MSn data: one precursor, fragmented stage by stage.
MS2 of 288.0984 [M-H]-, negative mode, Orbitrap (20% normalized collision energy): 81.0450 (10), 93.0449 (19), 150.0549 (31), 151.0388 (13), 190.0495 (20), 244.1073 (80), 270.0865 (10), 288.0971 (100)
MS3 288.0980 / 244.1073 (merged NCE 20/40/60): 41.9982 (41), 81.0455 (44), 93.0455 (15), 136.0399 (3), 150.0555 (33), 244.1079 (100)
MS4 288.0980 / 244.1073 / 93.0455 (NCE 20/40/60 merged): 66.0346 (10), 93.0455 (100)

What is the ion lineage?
C14H14N3O4-, minus CO2 gives C13H14N3O2-, minus C8H9NO2 gives C5H5N2-
- what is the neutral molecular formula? C14H15N3O4
- Suggested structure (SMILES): COc1ccc(C(=O)NC(Cc2cnc[nH]2)C(=O)O)cc1
